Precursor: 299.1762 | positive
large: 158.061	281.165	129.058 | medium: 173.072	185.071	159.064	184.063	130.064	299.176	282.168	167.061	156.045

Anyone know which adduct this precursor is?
[M+H]+
Neutral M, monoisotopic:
298.1681
Candidate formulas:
C13H25F3N2S (-0.4 ppm), C15H23FN2O3 (-1.2 ppm), C18H22N2O2 (+2.7 ppm), C14H28ClFO3 (-7.3 ppm), C11H19FN8O (+7.8 ppm); 23 CHNOPSFCl formulas within 10 ppm
What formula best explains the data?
C18H22N2O2
Main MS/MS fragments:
281.165 C18H21N2O+; 158.061 C10H8NO+; 129.058 C9H7N+
Annotation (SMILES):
N(CC1(O)CCCCCC1)C(=O)c1cccc2ncccc12
MS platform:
Bruker timsTOF Pro 2
Energy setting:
40 eV
CCS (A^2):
179.0
